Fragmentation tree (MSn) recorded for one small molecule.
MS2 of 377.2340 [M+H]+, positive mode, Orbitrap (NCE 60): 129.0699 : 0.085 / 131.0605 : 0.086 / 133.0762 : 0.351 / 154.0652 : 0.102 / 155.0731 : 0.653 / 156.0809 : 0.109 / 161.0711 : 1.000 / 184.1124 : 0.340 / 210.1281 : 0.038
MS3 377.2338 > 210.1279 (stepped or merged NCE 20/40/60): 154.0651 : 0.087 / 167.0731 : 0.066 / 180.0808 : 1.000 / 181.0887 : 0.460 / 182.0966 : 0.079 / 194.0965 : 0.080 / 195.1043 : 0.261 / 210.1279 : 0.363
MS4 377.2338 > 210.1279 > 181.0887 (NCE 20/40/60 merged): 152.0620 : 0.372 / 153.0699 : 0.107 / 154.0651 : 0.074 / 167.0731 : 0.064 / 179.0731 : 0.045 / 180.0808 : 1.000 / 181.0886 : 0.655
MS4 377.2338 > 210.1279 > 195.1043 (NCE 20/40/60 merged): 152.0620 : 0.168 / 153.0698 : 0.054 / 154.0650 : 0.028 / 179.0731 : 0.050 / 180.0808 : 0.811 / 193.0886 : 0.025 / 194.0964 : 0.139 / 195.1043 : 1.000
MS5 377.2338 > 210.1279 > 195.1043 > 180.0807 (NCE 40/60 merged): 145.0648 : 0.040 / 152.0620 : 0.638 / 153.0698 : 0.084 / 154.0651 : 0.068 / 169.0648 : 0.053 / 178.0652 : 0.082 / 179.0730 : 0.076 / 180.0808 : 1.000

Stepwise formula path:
C23H29N4O+ -(C8H13N3O)-> C15H16N+ -(C2H5)-> C13H11N+
C23H29N4O+ -(C8H13N3O)-> C15H16N+ -(CH3)-> C14H13N+ -(CH3)-> C13H10N+
1. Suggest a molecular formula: C23H28N4O
2. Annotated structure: N1(c2ncccc2C(=O)N(C)C)CCC(c2c[nH]c3c(CC)cccc23)CC1
